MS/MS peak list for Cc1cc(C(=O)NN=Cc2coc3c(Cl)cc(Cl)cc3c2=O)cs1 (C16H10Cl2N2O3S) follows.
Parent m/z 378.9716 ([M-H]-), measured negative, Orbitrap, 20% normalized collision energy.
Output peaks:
**+ below 5%** 97.011
**++ 5-30%** 61.988, 237.946, 254.973, 378.973
**+++ above 30% of base peak** 141.001, 191.028, 350.977
